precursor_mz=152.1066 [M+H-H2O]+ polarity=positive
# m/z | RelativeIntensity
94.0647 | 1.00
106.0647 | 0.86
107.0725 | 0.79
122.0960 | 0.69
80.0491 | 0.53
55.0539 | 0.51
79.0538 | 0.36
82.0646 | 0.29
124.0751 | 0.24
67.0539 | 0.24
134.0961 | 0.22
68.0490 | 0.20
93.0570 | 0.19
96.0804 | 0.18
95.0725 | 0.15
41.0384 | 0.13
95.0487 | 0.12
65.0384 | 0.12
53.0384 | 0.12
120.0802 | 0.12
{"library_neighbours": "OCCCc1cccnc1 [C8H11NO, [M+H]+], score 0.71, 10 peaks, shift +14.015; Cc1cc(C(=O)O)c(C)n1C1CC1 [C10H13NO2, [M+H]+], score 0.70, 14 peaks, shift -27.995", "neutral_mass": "169.1103", "formula": "C9H15NO2", "groups": "carboxylic acid; tertiary amine; piperidine; pyrrolidine", "smiles": "O=C(O)C1CC2CCCCN2C1", "instrument": "Orbitrap ID-X", "collision_energy": "60% (normalized)"}
